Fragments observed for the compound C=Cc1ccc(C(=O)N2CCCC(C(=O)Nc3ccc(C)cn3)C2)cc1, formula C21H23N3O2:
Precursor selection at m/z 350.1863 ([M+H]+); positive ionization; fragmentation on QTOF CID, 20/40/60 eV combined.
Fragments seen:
131.0499: 100 [C9H7O+] / 350.1870: 61 [C21H24N3O2+] /
242.1186: 32 [C15H16NO2+] / 103.0547: 31 [C8H7+] /
77.0388: 8 [C6H5+] / 214.1235: 5 [C14H16NO+] /
109.0764: 4 [C6H9N2+] / 202.1349: 3 [C12H16N3+]
CCS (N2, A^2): 187.4
